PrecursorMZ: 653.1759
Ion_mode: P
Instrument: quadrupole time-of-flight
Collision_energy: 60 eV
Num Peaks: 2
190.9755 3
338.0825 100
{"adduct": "[2M+Na]+", "formula": "C17H17NO3S"}
